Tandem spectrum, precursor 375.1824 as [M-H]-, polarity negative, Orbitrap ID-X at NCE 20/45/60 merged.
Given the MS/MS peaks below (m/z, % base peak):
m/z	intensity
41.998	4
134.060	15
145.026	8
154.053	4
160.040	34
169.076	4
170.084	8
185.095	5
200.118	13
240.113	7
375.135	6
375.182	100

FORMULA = C22H24N4O2
GROUPS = amide, ketone, aniline nitrogen, benzene ring, pyrazole
SMILES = CC(=O)c1cccc(NC(=O)Cn2cc(-c3ccc(C)cc3)c(N(C)C)n2)c1
